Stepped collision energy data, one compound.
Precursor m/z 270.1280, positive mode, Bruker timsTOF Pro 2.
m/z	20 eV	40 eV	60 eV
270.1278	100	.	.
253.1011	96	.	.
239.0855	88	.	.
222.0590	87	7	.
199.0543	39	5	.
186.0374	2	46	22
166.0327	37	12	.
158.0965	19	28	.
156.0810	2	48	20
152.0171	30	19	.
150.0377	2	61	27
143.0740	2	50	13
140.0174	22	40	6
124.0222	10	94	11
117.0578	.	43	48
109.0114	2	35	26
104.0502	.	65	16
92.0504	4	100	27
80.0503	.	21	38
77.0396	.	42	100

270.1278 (C12H20N3O2S+) dominates at low energy and 77.0396 (C6H5+) at high energy.
Question: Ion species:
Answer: [M+H]+
Question: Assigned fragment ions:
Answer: 253.1011 C12H17N2O2S+; 239.0855 C11H15N2O2S+; 222.0590 C11H12NO2S+; 199.0543 C8H11N2O2S+; 166.0327 C8H8NOS+; 158.0965 C11H12N+; 156.0810 C11H10N+; 152.0171 C7H6NOS+
Question: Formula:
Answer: C12H19N3O2S
Question: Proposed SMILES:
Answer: CNS(=O)(=O)c1ccccc1N1CCC(N)CC1
Question: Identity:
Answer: 2-(4-aminopiperidin-1-yl)-N-methylbenzene-1-sulfonamide
